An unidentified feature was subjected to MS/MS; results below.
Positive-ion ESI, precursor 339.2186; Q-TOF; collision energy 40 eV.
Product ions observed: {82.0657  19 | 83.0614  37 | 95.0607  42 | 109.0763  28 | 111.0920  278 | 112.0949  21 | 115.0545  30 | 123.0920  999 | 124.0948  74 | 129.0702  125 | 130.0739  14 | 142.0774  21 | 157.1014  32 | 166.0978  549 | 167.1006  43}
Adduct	[M+H]+
Formula	C20H26N4O
Smiles	CCc1nn(C)cc1CNC(=O)NCC1CC12CCc1ccccc12
